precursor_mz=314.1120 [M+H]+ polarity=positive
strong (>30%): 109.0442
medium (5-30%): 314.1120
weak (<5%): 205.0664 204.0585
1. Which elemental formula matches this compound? C17H16FN3S
2. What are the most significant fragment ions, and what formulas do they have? 109.0442 C7H6F+
3. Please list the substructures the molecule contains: benzene ring; thiophene; pyrimidine; aryl fluoride
4. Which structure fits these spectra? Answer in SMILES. Fc1ccc(CNc2ncnc3sc4c(c23)CCCC4)cc1
5. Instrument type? Orbitrap ID-X
6. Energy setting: 45% (normalized)
